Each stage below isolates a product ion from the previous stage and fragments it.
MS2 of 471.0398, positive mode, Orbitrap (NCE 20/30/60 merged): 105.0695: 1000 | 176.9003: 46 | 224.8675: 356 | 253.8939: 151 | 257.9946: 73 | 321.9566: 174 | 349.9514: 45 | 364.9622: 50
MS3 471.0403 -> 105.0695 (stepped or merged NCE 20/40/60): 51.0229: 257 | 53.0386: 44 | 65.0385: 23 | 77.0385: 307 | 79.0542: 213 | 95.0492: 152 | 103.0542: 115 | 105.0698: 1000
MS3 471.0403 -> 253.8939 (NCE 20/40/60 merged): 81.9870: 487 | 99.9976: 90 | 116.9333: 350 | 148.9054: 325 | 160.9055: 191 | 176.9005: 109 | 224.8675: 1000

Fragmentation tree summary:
C19H24BrN2O3S2+ -(C11H15BrN2O3S2)-> C8H9+
C19H24BrN2O3S2+ -(C14H19NO)-> C5H5BrNO2S2+
Adduct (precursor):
[M+H]+
Neutral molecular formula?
C19H23BrN2O3S2
Structure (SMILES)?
Cc1ccccc1CNC(=O)C1(C)CCN(S(=O)(=O)c2ccc(Br)s2)CC1
So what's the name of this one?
1-[(5-BROMOTHIOPHEN-2-YL)SULFONYL]-4-METHYL-N-[(2-METHYLPHENYL)METHYL]PIPERIDINE-4-CARBOXAMIDE
